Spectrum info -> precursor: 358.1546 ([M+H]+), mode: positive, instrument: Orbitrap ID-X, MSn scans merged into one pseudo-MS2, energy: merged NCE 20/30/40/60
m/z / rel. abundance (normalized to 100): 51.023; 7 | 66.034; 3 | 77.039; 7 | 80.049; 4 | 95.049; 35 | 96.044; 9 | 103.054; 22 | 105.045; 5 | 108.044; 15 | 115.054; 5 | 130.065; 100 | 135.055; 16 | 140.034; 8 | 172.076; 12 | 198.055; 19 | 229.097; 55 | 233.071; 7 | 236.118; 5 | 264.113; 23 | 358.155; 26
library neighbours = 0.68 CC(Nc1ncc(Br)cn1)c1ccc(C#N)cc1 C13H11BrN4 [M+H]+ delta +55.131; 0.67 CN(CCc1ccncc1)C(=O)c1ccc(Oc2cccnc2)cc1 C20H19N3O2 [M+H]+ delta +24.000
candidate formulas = C19H23ClF3N (+0.6 ppm), C22H19N3O2 (-1.1 ppm), C11H24FN5O5S (-2.5 ppm), C16H24ClF4NO (-2.6 ppm), C15H16FN9O (+3.2 ppm); 35 CHNOPSFCl formulas within 5 ppm
formula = C22H19N3O2
smiles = CN(Cc1cc2ccccc2[nH]1)C(=O)c1cnccc1Oc1ccccc1
